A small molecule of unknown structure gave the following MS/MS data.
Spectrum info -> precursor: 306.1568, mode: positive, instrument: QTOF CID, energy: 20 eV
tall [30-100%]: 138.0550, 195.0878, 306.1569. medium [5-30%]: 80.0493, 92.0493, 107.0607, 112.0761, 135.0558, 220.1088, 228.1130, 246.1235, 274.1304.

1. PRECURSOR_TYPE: [M+H]+
2. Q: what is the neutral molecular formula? C14H19N5O3
3. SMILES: C(=O)(c1cc(C(C)C)on1)N1CC(OC)C(c2c[nH]nn2)C1
